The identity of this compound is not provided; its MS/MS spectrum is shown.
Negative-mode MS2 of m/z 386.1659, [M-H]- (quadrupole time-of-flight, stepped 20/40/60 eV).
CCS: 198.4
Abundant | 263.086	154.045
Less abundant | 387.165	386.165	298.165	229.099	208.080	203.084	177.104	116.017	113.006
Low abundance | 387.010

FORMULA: C19H25N5O2S
SMILES: C=CCn1c(C)nnc1SC(C)C(=O)NCC(=O)Nc1c(C)cccc1C
